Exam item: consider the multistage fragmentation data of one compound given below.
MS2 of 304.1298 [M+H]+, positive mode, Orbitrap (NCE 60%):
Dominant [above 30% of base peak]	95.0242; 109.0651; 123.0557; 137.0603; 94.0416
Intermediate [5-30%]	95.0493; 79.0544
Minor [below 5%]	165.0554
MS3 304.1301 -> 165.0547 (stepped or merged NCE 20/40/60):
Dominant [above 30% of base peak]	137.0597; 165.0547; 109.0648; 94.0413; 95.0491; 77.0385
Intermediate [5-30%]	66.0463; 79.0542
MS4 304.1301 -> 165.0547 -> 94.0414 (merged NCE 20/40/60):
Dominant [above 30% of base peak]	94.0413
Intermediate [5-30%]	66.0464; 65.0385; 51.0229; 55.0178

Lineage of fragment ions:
C15H18N3O4+ -(C6H9N3O)-> C9H9O3+ -(C3H3O2)-> C6H6O+
Formula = C15H17N3O4
Smiles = CCn1cc(C(=O)NC(C(=O)O)c2ccc(OC)cc2)cn1
